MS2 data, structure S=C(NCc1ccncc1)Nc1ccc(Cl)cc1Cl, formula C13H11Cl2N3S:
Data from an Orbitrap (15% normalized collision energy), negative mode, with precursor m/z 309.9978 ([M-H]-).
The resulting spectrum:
above 30% of base peak: 149.0179 [C7H5N2S-]; 159.9727 [C6H4Cl2N-]. 5-30%: 274.0217 [C13H9ClN3S-]; 276.0106; 309.9986 [C13H10Cl2N3S-].
